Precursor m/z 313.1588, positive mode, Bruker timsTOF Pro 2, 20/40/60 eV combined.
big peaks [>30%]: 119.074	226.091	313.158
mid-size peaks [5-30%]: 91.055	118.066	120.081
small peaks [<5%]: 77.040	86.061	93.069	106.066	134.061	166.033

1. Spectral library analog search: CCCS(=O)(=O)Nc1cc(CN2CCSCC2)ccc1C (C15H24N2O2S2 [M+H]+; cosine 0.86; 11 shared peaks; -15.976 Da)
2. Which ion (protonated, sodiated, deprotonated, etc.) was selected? [M+H]+
3. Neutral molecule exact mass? 312.1508
4. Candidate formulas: C15H24N2O3S (+2.4 ppm), C12H23ClF2N4O (-4.2 ppm), C16H17FN6 (+5.3 ppm); 34 CHNOPSFCl formulas within 10 ppm
5. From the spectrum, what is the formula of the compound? C15H24N2O3S
6. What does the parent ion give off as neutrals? C4H9NO (morpholine) to 226.091
7. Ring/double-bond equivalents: 5
8. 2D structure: c1cc(CN2CCOCC2)cc(NS(=O)(=O)CCC)c1C
